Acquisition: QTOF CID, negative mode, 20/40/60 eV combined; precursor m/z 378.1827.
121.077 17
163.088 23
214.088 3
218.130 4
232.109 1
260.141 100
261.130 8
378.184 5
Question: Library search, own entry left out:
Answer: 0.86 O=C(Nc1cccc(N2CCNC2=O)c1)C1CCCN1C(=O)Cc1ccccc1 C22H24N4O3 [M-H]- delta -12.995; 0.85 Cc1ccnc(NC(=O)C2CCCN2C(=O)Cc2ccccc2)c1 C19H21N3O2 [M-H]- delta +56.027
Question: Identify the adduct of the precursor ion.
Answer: [M-H]-
Question: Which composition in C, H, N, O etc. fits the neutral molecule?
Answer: C22H25N3O3
Question: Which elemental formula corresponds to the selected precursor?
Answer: C22H24N3O3-
Question: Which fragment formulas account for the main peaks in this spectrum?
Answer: 260.141 C14H18N3O2-, 218.130 C12H16N3O-, 214.088 C13H12NO2-, 163.088 C9H11N2O-, 121.077 C7H9N2-
Question: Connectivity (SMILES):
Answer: CC(=O)N(C)c1cccc(NC(=O)C2CCCN2C(=O)Cc2ccccc2)c1
